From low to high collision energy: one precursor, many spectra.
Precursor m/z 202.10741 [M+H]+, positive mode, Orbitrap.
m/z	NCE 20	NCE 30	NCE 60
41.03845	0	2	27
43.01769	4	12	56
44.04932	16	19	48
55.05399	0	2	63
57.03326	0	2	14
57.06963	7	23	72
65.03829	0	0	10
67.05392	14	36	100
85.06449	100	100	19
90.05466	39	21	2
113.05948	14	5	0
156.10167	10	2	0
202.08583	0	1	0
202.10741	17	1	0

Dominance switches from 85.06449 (C5H9O+) to 67.05392 (C5H7+) across the collision energy range.
Formula	C9H15NO4
Name	2-(oxan-4-ylformamido)propanoic acid
Smiles	CC(NC(=O)C1CCOCC1)C(=O)O
